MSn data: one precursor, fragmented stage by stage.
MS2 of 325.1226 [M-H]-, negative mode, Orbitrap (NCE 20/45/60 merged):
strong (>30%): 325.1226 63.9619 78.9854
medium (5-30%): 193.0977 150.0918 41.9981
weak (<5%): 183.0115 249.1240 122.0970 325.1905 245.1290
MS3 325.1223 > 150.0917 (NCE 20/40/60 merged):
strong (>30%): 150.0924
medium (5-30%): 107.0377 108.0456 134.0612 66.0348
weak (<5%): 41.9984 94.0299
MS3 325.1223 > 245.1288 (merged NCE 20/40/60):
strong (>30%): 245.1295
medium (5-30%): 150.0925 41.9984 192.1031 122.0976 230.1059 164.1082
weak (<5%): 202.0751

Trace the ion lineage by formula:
C15H21N2O4S- -(C6H9NO3S)-> C9H12NO-
C15H21N2O4S- -(CH4O2S)-> C14H17N2O2-
{"formula": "C15H22N2O4S", "smiles": "CC(C)Cc1cc(C(=O)NC2(C)CCS(=O)(=O)C2)cc(=O)[nH]1"}
